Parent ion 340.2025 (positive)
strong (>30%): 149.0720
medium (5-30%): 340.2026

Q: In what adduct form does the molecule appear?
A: [M+H]+
Q: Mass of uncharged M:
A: 339.1947
Q: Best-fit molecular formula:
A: C20H25N3O2
Q: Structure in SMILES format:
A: c1cnc(N(C)C)c(C(=O)N2CCC(OCc3ccccc3)CC2)c1
Q: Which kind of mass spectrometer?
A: Bruker timsTOF Pro 2
Q: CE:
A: 20 eV
Q: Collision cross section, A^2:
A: 186.2
